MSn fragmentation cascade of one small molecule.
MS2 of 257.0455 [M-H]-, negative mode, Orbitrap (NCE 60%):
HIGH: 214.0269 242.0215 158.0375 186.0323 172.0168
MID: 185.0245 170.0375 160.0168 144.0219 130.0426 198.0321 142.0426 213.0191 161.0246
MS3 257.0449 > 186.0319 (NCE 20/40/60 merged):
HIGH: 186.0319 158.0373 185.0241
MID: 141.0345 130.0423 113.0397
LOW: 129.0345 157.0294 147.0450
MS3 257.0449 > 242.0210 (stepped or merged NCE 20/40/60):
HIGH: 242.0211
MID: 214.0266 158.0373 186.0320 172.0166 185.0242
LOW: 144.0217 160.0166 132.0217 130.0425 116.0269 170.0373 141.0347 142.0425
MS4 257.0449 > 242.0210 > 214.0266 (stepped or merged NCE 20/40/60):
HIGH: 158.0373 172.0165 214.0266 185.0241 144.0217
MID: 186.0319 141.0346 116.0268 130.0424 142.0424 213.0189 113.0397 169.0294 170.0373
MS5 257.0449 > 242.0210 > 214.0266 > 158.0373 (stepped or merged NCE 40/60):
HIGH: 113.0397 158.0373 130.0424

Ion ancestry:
C14H9O5- -(CH3)-> C13H6O5- -(CO)-> C12H6O4- -(C2O2)-> C10H6O2-
{"formula": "C14H10O5", "class": "Benzopyrans / 1-benzopyrans", "smiles": "COc1cc(O)cc2oc3cc(O)ccc3c(=O)c12"}
